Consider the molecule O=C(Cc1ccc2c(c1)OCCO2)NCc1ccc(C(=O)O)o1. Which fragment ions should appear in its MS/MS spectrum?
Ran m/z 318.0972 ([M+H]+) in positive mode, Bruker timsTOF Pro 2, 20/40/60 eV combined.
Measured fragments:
major, >30%: 125.0242 149.0607 178.0873 300.0876. moderate, 5-30%: 79.0190 97.0296 123.0450 176.0716 227.0712 272.0926 273.0801 318.0980.
CCS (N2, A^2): 176.1
